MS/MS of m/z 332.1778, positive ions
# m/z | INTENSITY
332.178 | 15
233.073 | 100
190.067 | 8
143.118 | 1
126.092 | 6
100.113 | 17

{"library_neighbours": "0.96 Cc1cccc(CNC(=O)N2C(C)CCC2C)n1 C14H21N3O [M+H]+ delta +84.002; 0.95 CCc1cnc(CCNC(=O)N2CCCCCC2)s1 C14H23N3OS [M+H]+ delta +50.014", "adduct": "[M+H]+", "formula": "C18H22FN3O2", "fragments": "233.073 C12H10FN2O2+; 190.067 C11H9FNO+; 126.092 C7H12NO+; 100.113 C6H14N+", "smiles": "C(Cc1coc(-c2ccc(F)cc2)n1)NC(=O)N1CCCC(C)C1", "instrument": "Bruker timsTOF Pro 2", "collision_energy": "20 eV", "ccs": "178.6"}
